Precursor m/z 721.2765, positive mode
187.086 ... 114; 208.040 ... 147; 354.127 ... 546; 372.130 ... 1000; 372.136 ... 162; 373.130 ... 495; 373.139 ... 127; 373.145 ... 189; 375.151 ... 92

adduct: [2M+Na]+
neutral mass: 349.1426
formula: C20H19N3O3
smiles: CCNC(=O)c1cccc(NC(=O)Cn2c(=O)ccc3ccccc32)c1
instrument: Bruker timsTOF Pro 2
collision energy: 60 eV
ccs: 265.2
